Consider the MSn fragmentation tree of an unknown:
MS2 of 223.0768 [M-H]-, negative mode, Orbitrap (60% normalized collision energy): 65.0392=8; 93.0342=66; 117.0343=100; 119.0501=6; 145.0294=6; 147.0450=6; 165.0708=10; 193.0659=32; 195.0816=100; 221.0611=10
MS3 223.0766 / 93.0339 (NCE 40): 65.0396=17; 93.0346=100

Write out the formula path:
C15H11O2-, minus C9H6O gives C6H5O-
What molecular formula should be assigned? C15H12O2. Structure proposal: O=C(C=Cc1ccccc1O)c1ccccc1. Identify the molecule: 2-Hydroxychalcone.
